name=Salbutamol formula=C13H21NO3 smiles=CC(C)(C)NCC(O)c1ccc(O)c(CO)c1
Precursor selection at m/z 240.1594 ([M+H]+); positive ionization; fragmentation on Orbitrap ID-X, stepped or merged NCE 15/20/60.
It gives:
55.0177|3
57.0698|12 C4H9+
79.0539|7 C6H7+
80.0492|3 C5H6N+
91.0540|10 C7H7+
93.0696|8 C7H9+
95.0489|3 C6H7O+
103.0540|7 C8H7+
120.0806|9 C8H10N+
121.0646|24 C8H9O+
130.0650|15 C9H8N+
133.0520|15 C8H7NO+
148.0756|100 C9H10NO+
166.0863|48 C9H12NO2+
222.1490|50 C13H20NO2+
240.1595|11 C13H22NO3+
